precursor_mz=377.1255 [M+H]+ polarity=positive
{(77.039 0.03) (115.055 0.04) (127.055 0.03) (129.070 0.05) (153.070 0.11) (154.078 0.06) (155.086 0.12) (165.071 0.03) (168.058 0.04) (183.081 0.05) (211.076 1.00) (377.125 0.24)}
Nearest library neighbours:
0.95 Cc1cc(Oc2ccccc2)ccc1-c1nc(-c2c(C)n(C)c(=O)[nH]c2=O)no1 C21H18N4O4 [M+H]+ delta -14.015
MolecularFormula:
C20H16N4O4
Product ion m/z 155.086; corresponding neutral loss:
C8H6N4O4
Any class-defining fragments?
77.039 = phenyl
Identify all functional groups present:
benzene ring; pyrimidine
Structure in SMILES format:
Cc1cc(Oc2ccccc2)ccc1-c1nc(-c2cn(C)c(=O)[nH]c2=O)no1
Instrument:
Bruker timsTOF Pro 2
CE:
20/40/60 eV combined
Collision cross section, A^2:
192.1
